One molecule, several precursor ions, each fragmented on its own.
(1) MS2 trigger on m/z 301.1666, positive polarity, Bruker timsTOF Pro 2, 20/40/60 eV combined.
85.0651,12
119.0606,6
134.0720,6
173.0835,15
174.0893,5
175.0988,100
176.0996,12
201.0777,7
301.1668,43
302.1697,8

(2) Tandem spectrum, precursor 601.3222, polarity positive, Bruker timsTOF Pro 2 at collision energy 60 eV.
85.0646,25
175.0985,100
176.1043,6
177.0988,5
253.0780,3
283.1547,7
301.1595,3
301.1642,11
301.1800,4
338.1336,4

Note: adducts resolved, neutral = 300.1593 from 301.1666 as [M+H]+; 300.1575 from 601.3222 as [2M+H]+.
{"formula": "C16H20N4O2", "fragments": "from the [M+H]+ precursor, 201.0777 C10H9N4O+; 175.0988 C9H11N4+; 173.0835 C9H9N4+; 85.0651 C5H9O+", "smiles": "Cn1cnc(-c2ccc(NC(=O)CC3CCCCO3)cc2)n1"}
